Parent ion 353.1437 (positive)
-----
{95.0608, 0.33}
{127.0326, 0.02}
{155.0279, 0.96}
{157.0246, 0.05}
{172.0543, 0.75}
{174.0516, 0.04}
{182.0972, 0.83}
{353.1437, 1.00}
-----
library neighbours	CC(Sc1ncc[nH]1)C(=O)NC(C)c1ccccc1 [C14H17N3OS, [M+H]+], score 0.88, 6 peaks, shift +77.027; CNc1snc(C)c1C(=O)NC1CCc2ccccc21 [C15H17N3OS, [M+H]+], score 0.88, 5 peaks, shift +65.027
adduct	[M+H]+
formula	C19H20N4OS
fragments	182.0972 C13H12N+, 172.0543 C6H10N3OS+, 155.0279 C6H7N2OS+
groups	amide, thioether, benzene ring, pyridine, imidazole
smiles	CC(NC(=O)CSc1nccn1C)c1ccc(-c2ccncc2)cc1
instrument	Bruker timsTOF Pro 2
collision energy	20 eV
ccs	195.9
